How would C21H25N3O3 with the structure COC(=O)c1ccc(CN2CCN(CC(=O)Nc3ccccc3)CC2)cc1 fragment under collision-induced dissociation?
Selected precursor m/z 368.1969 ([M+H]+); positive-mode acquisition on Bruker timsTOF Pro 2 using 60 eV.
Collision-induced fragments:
STRONG, > 30 %: 121.0650	149.0601. MEDIUM, 5–30 %: 70.0653	77.0388	91.0543	97.0762	98.0836	99.0915	118.0414	144.0810. WEAK, ≤ 5 %: 78.0459	90.0466.
CCS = 192.3
